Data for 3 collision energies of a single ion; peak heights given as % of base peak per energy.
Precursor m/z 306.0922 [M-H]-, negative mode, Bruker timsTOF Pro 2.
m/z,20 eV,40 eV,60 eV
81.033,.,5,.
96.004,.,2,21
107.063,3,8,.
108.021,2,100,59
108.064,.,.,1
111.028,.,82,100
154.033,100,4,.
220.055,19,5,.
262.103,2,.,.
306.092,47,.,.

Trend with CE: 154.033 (C7H8NOS-) dominant early, 111.028 (C6H7S-) dominant late.
Can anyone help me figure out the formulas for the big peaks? 220.055 C10H10N3OS-; 154.033 C7H8NOS-; 111.028 C6H7S-; 108.021 C4H2N3O-; 96.004 C5H4S-
Which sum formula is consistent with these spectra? C14H17N3O3S
SMILES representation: Cc1cc(C(=O)Nc2ccn(C(C)(C)C(=O)O)n2)sc1C
Name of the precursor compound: 2-[3-(4,5-dimethylthiophene-2-amido)-1H-pyrazol-1-yl]-2-methylpropanoic acid
